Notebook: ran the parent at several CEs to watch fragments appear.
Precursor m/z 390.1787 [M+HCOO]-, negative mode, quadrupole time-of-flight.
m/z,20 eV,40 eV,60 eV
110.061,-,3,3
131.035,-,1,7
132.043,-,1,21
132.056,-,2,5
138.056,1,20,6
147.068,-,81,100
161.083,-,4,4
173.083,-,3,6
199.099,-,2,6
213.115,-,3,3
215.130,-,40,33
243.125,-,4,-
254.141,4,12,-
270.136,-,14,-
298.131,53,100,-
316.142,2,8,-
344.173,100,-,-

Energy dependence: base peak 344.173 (C17H22N5O3-) at low CE -> 147.068 (C7H7N4-) at high CE.
FRAGMENTS: 344.173 C17H22N5O3-; 298.131 C15H16N5O2-; 270.136 C14H16N5O-; 254.141 C14H16N5-; 215.130 C12H15N4-; 147.068 C7H7N4-; 138.056 C7H8NO2-
FORMULA: C17H23N5O3
SMILES: CCOC(=O)CNC(=O)C1CCN(c2ccnc3c2cnn3C)CC1
